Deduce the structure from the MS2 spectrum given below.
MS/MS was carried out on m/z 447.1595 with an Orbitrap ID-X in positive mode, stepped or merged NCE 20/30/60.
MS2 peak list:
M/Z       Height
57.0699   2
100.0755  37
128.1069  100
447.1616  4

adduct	[M+H]+
formula	C22H24ClFN4O3
smiles	C(CCN1CCOCC1)Oc1cc2c(Nc3ccc(F)c(Cl)c3)ncnc2cc1OC
name	Gefitinib
